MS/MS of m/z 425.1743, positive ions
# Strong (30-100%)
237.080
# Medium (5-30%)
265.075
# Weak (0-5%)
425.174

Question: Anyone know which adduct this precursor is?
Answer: [M+H]+
Question: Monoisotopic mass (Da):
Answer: 424.1681
Question: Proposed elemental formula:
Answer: C21H24N6O2S
Question: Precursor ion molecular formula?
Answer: C21H25N6O2S+
Question: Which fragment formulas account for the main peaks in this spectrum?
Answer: 265.075 C11H13N4O2S+; 237.080 C10H13N4OS+
Question: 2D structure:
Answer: O=C(NCCc1c[nH]c2ccccc12)C1CCCN1c1nnc(N2CCCC2=O)s1
Question: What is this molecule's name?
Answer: N-[2-(1H-indol-3-yl)ethyl]-1-[5-(2-oxopyrrolidin-1-yl)-1,3,4-thiadiazol-2-yl]pyrrolidine-2-carboxamide
Question: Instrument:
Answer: Orbitrap ID-X
Question: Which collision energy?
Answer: NCE 30
